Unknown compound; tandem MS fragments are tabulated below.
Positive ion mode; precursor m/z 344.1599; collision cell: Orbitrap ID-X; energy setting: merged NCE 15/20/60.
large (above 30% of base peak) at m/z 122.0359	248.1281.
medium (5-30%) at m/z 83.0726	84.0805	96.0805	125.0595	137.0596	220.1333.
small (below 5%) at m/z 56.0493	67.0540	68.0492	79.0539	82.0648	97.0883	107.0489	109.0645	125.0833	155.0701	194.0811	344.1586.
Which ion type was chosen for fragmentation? [M+H]+. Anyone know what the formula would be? C18H21N3O4. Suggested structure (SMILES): COc1ccccc1OCC(=O)N1CCCC(Oc2ncccn2)C1.
